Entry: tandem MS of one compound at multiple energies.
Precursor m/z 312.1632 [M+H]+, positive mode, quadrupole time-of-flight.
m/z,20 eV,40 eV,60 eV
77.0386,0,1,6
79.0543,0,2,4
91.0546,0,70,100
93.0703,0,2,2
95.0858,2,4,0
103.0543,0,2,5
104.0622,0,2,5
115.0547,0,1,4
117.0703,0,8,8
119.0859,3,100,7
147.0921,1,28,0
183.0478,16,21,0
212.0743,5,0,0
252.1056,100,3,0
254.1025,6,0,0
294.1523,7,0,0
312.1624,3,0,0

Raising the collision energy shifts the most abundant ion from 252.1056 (C13H18NO2S+) to 91.0546 (C7H7+).
Question: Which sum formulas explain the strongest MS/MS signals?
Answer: 252.1056 C13H18NO2S+; 183.0478 C9H11O2S+; 119.0859 C9H11+; 91.0546 C7H7+
Question: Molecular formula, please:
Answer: C16H25NO3S
Question: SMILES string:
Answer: CCCc1ccc(S(=O)(=O)N2CCCC2CC(C)O)cc1
Question: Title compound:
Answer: 1-[1-(4-propylbenzenesulfonyl)pyrrolidin-2-yl]propan-2-ol
